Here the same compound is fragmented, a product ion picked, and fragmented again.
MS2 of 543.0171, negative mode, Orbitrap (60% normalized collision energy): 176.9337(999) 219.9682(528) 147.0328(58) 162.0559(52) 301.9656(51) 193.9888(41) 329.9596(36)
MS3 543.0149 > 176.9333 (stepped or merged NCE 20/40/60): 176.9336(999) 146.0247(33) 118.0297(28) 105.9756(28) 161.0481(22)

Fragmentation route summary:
C23H16Cl2F3N2O4S- -(C17H13F3N2O4)-> C6H3Cl2S-
{"adduct": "[M-H]-", "formula": "C23H17Cl2F3N2O4S", "smiles": "COc1cc2c(cc1OC)CN(C(=O)c1c(Sc3c(Cl)cccc3Cl)cc(C(F)(F)F)[nH]c1=O)C2"}
